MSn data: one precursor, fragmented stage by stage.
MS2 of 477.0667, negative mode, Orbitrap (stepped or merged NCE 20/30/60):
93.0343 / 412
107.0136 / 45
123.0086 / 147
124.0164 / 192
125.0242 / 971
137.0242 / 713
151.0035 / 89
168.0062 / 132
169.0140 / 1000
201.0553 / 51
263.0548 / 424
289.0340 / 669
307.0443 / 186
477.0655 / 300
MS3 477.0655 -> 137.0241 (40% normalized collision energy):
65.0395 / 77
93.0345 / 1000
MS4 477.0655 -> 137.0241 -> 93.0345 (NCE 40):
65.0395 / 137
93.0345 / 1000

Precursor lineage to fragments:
C21H17O13- -(C14H12O10)-> C7H5O3- -(CO2)-> C6H5O-
{"adduct": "[M-H]-", "formula": "C21H18O13", "np_class": "Shikimates and Phenylpropanoids; Phenolic acids (C6-C1); Gallotannins", "smiles": "c1(O)cc(C(=O)OC2CC(C(=O)O)=CC(OC(=O)c3cc(O)c(O)c(O)c3)C2O)cc(O)c1O", "name": "3,5-Di-O-galloylshikimic acid", "reported_from": "Castanopsis sieboldii, Castanopsis cuspidata"}
